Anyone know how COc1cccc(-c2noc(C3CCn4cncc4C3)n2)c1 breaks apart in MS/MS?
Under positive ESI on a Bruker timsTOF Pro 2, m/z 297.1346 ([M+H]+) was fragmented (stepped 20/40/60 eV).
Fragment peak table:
mz	Relative intensity	label
297.135	100	C16H17N4O2+
121.077	58	C7H9N2+
104.051	5	C7H6N+
94.066	10	C6H8N+
81.046	6	C4H5N2+
77.040	6	C6H5+
